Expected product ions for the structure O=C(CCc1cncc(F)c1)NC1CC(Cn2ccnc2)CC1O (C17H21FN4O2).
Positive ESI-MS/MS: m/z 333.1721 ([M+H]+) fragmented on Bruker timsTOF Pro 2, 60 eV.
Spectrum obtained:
m/e,intensity,Ion
77.0399,248,
79.0554,265,
80.0507,112,
81.0583,163,
96.0261,145,C5H3FN+
96.0819,523,C6H10N+
97.0456,68,
110.0410,89,C6H5FN+
111.0488,155,C6H6FN+
124.0565,999,C7H7FN+
152.0517,352,C8H7FNO+
169.0778,74,C8H10FN2O+
